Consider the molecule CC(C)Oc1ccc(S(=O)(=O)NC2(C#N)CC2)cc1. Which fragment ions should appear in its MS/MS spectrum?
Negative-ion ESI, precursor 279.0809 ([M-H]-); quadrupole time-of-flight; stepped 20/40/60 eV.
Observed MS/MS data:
dominant, > 30 %: 199.043 [C9H11O3S-]
intermediate, 5–30 %: 92.027 [C6H4O-]	108.022	135.082 [C9H11O-]	155.989	252.071 [C12H14NO3S-]	279.081 [C13H15N2O3S-]
CCS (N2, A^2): 166.3
